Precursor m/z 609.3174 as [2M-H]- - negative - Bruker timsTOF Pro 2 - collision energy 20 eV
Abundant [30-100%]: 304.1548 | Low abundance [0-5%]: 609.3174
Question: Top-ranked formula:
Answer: C17H23NO4
Question: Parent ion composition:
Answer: C34H45N2O8-
